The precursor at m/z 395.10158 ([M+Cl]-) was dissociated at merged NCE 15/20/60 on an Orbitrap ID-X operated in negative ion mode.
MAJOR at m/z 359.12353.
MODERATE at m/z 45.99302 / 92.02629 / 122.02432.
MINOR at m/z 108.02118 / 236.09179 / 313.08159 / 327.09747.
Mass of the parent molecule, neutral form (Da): 360.1321. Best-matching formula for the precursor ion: C18H20ClN2O6-. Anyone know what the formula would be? C18H20N2O6. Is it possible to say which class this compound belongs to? Hydropyridines. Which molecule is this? nitrendipine. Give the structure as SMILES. CCOC(=O)C1=C(C)NC(C)=C(C(=O)OC)C1c1cccc([N+](=O)[O-])c1.
